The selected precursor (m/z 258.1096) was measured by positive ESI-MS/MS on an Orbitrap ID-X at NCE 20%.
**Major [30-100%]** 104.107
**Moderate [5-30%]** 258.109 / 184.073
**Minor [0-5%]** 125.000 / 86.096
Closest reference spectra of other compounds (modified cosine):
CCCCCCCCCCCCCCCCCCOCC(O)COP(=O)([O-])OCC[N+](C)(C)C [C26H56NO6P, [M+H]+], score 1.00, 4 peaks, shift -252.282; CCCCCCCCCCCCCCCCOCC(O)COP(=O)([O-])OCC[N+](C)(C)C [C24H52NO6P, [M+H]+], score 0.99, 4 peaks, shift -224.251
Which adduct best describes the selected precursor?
[M]+
Which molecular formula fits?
C8H21NO6P+
Formula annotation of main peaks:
184.073 C5H15NO4P+, 125.000 C2H6O4P+, 104.107 C5H14NO+, 86.096 C5H12N+
Proposed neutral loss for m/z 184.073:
C3H6O2
Chemical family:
Lipids and lipid-like molecules > Glycerophospholipids > Glycerophosphocholines
SMILES:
C[N+](C)(C)CCOP(=O)(O)OCC(O)CO
What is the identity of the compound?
Choline Alfoscerate
In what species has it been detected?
Homo sapiens, Caenorhabditis elegans
